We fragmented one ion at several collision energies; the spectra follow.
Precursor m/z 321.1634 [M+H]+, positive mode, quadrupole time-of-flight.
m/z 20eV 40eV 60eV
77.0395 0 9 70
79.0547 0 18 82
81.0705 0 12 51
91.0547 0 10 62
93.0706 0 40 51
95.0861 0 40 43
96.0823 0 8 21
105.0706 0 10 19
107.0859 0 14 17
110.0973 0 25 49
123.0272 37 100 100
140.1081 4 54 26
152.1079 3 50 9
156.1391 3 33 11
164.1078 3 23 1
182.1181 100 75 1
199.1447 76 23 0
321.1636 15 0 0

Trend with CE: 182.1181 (C10H16NO2+) dominant early, 123.0272 (C7H7S+) dominant late.
From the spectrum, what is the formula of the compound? C17H24N2O2S. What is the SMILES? O=C(NC1CC1c1ccsc1)N1CCC2(CCOCC2)CC1.
